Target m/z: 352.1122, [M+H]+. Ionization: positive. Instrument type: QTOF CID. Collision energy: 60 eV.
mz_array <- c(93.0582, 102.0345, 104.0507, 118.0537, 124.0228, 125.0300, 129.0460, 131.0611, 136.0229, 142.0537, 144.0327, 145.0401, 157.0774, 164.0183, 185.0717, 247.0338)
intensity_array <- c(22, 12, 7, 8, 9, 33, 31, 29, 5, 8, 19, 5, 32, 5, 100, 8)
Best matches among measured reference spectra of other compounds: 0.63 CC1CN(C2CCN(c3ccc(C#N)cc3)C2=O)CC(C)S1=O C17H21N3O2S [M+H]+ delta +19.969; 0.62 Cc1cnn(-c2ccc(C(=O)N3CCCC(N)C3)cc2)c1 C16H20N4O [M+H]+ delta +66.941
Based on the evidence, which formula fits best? C19H17N3O2S
Calculated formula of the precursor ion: C19H18N3O2S+
Fragment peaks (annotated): 185.0717 C11H9N2O+; 157.0774 C10H9N2+; 144.0327 C8H4N2O+; 131.0611 C8H7N2+; 129.0460 C8H5N2+; 125.0300 C6H7NS+; 102.0345 C7H4N+; 93.0582 C6H7N+
Structure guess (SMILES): CC(=O)Nc1ccc(SC2CCN(c3ccc(C#N)cc3)C2=O)cc1
